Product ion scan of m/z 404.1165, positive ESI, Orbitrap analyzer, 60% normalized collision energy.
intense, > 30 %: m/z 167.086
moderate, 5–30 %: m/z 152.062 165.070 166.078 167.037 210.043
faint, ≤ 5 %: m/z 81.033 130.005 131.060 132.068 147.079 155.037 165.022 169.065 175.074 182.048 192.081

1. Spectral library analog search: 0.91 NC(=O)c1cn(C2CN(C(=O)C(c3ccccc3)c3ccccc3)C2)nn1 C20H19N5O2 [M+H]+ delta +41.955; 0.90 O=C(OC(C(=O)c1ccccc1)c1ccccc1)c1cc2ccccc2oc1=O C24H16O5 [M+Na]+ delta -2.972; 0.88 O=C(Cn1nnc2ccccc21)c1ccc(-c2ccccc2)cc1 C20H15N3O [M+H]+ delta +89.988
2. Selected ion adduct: [M+H]+
3. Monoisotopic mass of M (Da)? 403.1088
4. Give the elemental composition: C23H18ClN3O2
5. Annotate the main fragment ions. 210.043 C9H9ClN3O+; 182.048 C8H9ClN3+; 167.086 C13H11+; 167.037 C8H8ClN2+; 166.078 C13H10+; 165.070 C13H9+; 165.022 C8H6ClN2+
6. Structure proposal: Cc1nc2ccc(Cl)cn2c(=O)c1NC(=O)C(c1ccccc1)c1ccccc1
